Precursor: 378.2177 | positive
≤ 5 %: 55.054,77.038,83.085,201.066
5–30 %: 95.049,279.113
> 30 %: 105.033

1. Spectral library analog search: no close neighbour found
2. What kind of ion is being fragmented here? [M+H]+
3. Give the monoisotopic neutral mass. 377.2103
4. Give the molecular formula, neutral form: C23H27N3O2
5. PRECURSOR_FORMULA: C23H28N3O2+
6. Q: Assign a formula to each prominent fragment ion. 279.113 C17H15N2O2+, 105.033 C7H5O+, 95.049 C6H7O+
7. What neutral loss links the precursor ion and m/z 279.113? C6H13N
8. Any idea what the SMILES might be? O=C(Nc1ccc2c(c1)CN(C(=O)c1ccccc1)CC2)NC1CCCCC1
9. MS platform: Orbitrap ID-X
10. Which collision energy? NCE 60%
